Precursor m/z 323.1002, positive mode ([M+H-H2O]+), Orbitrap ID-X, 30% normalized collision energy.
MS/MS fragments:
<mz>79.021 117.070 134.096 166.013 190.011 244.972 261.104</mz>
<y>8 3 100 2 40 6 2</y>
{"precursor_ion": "C16H14F3N2O2+", "fragments": "190.011 C7H3F3NO2+; 134.096 C9H12N+", "formula": "C16H15F3N2O3", "groups": "amide, alcohol, benzene ring, pyridine, trifluoromethyl", "smiles": "CC(O)(CNC(=O)c1c[nH]c(=O)c(C(F)(F)F)c1)c1ccccc1"}
